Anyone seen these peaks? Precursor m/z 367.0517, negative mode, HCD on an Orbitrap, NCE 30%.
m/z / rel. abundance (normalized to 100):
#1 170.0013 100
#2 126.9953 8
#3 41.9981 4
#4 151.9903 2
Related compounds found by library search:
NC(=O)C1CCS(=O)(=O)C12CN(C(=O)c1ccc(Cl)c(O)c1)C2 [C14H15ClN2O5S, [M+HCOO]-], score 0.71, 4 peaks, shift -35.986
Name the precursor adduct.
[M-H]-
Which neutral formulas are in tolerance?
C17H18ClFN2S2 (+1.6 ppm), C15H17N2O5PS (-1.6 ppm), C9H14ClFN8O3S (+2.1 ppm), C16H17ClN2O4S (-2.1 ppm), C16H15Cl2FN4O (-4.7 ppm); 86 CHNOPSFCl formulas within 5 ppm
Molecular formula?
C16H17ClN2O4S
Identify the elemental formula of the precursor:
C16H16ClN2O4S-
Which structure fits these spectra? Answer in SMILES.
C(CNC(=O)c1cc(Cl)ccc1OC)c1ccc(S(N)(=O)=O)cc1
